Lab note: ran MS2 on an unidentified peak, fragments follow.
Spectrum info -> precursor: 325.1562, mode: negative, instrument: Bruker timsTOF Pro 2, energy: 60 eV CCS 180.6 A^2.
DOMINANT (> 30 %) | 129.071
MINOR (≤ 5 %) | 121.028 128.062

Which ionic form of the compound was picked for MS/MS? [M-H]-. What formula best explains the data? C19H22N2O3. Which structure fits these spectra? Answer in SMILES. C(NC(=O)NC1(C)Cc2ccccc2C1)c1ccc(O)c(OC)c1.
